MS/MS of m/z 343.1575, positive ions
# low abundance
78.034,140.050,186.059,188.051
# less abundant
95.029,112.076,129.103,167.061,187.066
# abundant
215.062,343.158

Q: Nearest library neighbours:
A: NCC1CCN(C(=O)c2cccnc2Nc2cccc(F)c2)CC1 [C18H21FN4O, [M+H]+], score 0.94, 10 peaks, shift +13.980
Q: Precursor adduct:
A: [M+H]+
Q: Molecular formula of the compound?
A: C18H19FN4O2
Q: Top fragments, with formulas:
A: 215.062 C12H8FN2O+, 187.066 C11H8FN2+, 186.059 C11H7FN2+, 129.103 C6H13N2O+, 112.076 C6H10NO+, 95.029 C6H4F+
Q: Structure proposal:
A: c1(Nc2cccc(F)c2)ncccc1C(=O)N1CCC(C(N)=O)CC1
Q: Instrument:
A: Bruker timsTOF Pro 2
Q: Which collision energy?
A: stepped 20/40/60 eV
Q: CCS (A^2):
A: 179.8
